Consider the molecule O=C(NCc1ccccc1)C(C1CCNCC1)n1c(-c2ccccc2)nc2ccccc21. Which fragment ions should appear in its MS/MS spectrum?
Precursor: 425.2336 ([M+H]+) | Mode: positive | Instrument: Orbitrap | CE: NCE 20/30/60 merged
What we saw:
+++, 30-100%: 91.054 [C7H7+],231.149 [C14H19N2O+] | ++, 5-30%: 96.080 [C6H10N+],195.092 [C13H11N2+],425.233 [C27H29N4O+] | +, 0-5%: 68.049 [C4H6N+],69.069 [C5H9+],124.075 [C7H10NO+]
